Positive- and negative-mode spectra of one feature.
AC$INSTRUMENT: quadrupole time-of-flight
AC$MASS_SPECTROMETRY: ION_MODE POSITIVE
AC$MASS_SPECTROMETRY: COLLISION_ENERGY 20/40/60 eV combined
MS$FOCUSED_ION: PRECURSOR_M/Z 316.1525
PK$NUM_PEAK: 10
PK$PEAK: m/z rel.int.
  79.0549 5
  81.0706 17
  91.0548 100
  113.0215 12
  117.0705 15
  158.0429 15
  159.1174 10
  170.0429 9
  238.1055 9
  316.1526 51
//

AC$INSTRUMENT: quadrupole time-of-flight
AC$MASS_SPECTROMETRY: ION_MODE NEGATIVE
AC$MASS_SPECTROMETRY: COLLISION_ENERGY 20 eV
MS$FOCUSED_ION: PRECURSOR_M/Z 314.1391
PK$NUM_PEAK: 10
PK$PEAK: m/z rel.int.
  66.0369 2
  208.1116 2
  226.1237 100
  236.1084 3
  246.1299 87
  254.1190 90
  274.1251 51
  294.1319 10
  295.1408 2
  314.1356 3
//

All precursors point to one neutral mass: 315.1452 from 316.1525 as [M+H]+, 315.1464 from 314.1391 as [M-H]-.
Formula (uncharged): C16H20F3NO2. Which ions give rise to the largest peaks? from the [M-H]- precursor, 294.1319 C16H18F2NO2-; 274.1251 C16H17FNO2-; 254.1190 C16H16NO2-; 246.1299 C15H17FNO-; 226.1237 C15H16NO-. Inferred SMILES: C1CCC(CNC(=O)COCC(F)(F)F)C1c1ccccc1.
